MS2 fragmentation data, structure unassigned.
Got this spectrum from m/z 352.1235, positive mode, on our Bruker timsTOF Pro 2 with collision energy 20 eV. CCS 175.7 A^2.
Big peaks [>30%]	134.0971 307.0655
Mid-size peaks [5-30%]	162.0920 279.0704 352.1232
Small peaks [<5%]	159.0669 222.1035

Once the [M+H]+ adduct is accounted for, M = 352.1235 - 1.0073 = 351.1162 Da.
Elemental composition C18H17N5OS (+2.4 ppm, RDBE 13), picked from 79 formulas within 10 ppm.
So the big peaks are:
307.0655 C16H11N4OS+, loss of dimethylamine or ethylamine (C2H7N)
279.0704 C15H11N4S+, loss of C3H7NO
162.0920 C10H12NO+, loss of C8H6N4S
134.0971 C9H12N+, loss of C9H6N4OS
Which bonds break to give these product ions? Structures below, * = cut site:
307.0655 *C(=O)C(Sc1n[nH]c2nc3ccccc3n12)c1ccccc1
279.0704 *C(Sc1n[nH]c2nc3ccccc3n12)c1ccccc1
162.0920 *C(C(=O)N(C)C)c1ccccc1
Formula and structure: C18H17N5OS; CN(C)C(=O)C(Sc1n[nH]c2nc3ccccc3n12)c1ccccc1
